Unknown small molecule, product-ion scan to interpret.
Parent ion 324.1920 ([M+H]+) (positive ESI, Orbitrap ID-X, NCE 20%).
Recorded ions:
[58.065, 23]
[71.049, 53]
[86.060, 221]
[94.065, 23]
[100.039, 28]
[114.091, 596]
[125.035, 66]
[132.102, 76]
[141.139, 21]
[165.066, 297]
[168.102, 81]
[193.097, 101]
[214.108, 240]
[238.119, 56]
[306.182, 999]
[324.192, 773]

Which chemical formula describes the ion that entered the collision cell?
C16H26N3O4+
Which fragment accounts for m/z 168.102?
C9H14NO2+
MolecularFormula:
C16H25N3O4
Structure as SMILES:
O=C(CCc1nc(C2CCCC2)no1)N1CCOCC1CCO
